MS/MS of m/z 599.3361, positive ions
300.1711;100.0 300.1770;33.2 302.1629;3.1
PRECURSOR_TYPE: [2M+H]+. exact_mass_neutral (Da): 299.1634. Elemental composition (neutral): C17H21N3O2. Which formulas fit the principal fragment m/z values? 300.1711 C17H22N3O2+. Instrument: Bruker timsTOF Pro 2. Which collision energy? 20 eV.
